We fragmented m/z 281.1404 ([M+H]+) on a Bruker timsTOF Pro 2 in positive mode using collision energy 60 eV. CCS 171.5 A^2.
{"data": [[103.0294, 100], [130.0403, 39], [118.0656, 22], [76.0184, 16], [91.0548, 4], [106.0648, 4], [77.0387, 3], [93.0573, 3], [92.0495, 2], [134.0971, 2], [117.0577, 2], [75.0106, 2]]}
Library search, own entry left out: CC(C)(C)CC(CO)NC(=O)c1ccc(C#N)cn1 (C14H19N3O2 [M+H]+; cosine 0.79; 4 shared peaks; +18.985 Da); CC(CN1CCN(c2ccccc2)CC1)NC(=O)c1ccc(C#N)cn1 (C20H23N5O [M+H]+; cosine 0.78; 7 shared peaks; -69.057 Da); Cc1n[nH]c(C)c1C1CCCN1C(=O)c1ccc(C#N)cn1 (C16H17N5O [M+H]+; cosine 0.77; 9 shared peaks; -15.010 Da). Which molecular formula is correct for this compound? C16H16N4O. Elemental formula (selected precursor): C16H17N4O+. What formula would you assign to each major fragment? 130.0403 C7H4N3+, 118.0656 C8H8N+, 103.0294 C6H3N2+, 91.0548 C7H7+, 76.0184 C5H2N+. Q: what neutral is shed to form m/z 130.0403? C9H13NO. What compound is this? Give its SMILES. CC(CNc1ccccc1)NC(=O)c1ccc(C#N)cn1. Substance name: 5-cyano-N-[1-(phenylamino)propan-2-yl]pyridine-2-carboxamide.
